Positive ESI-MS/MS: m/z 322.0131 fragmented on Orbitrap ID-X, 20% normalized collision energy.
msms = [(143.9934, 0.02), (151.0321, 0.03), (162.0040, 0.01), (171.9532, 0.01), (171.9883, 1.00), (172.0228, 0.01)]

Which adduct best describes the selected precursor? [M+H]+. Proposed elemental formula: C13H11N3OS3. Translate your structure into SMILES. Cc1csc(SCC(=O)Nc2nc3ccccc3s2)n1. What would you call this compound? N-(1,3-benzothiazol-2-yl)-2-[(4-methyl-1,3-thiazol-2-yl)sulfanyl]acetamide.
